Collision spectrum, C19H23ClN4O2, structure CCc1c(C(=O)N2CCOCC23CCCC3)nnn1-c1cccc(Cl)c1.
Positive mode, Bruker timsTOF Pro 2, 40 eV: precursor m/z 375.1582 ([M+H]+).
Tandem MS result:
81.0701	32	C6H9+
143.0734	34
166.0413	60
178.0423	82
206.0373	100
CCS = 190.8
